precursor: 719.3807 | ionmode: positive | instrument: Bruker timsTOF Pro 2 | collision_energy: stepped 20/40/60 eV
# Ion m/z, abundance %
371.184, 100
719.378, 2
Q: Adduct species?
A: [2M+Na]+
Q: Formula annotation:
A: C21H24N4O
Q: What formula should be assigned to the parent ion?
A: C42H48N8NaO2+
Q: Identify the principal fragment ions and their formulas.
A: 371.184 C21H24N4NaO+
